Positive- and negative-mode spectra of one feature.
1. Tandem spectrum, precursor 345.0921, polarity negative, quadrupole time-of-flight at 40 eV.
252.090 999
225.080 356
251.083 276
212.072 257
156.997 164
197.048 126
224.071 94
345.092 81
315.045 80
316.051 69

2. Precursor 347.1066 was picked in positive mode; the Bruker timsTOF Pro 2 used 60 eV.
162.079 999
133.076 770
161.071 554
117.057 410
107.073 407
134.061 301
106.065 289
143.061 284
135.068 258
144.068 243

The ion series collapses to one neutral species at 346.0994 from 345.0921 as [M-H]-, 346.0993 from 347.1066 as [M+H]+.
1. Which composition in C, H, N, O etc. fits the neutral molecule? C17H18N2O4S
2. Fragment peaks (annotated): from the [M-H]- precursor, 316.051 C15H12N2O4S-, 315.045 C15H11N2O4S-, 156.997 C6H5O3S-
3. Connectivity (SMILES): O(CC)c1ccc(S(=O)(=O)Nc2ccc3c(c2)CCC(=O)N3)cc1
